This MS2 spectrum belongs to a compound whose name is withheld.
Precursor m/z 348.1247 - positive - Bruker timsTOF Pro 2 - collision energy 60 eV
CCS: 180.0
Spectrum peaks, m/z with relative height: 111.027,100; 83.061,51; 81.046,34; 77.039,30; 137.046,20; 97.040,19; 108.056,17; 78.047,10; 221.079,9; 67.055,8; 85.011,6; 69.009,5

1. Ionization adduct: [M+H]+
2. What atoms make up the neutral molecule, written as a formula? C14H17N7O2S
3. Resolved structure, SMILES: Cc1nc(Cn2nnc(NC(=O)NCCc3cccs3)c2C)no1
4. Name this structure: 3-{5-methyl-1-[(5-methyl-1,2,4-oxadiazol-3-yl)methyl]-1H-1,2,3-triazol-4-yl}-1-[2-(thiophen-2-yl)ethyl]urea
